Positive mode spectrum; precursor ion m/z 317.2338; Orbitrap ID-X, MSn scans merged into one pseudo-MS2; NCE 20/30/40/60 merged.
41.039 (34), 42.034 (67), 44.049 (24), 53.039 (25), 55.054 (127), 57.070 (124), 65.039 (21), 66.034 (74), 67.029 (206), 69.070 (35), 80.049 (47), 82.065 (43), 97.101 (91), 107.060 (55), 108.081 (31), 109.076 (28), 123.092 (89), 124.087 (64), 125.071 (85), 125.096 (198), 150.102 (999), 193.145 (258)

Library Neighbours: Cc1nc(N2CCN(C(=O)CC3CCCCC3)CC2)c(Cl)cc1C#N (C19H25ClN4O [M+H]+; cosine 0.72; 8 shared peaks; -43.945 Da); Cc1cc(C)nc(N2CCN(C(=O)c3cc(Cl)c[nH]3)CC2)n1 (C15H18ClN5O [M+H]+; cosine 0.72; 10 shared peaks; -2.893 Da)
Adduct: [M+H]+
Formula: C18H28N4O
Precursor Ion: C18H29N4O+
Fragments: 193.145 C10H17N4+; 150.102 C8H12N3+; 125.096 C8H13O+; 125.071 C6H9N2O+; 97.101 C7H13+; 66.034 C4H4N+; 57.070 C4H9+; 55.054 C4H7+
Diagnostic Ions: 57.070 = butyl cation
Smiles: Cc1cc(C)nc(N2CCN(C(=O)C3C(C)(C)C3(C)C)CC2)n1
